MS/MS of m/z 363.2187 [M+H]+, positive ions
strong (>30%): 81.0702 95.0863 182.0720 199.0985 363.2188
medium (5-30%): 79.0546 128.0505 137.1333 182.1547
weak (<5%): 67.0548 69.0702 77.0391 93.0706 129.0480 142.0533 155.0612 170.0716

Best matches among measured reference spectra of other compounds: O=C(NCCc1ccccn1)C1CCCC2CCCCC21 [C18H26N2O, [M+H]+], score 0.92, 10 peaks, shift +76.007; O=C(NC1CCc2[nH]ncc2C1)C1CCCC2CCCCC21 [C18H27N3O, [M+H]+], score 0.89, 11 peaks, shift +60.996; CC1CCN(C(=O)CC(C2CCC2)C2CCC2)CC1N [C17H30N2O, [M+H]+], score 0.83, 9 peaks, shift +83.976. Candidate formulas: C19H35FOS2 (+0.2 ppm), C10H29F2N8O2P (-1.4 ppm), C22H26N4O (+2.1 ppm), C16H30F4O4 (+9.4 ppm), C22H31FOS (+9.5 ppm); 36 CHNOPSFCl formulas within 10 ppm. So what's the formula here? C22H26N4O. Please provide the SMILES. n1c(-c2cccc(C#N)c2)c[nH]c1CNC(=O)C1CCC2CCCCC2C1. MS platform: Bruker timsTOF Pro 2. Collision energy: stepped 20/40/60 eV. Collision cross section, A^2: 204.2.
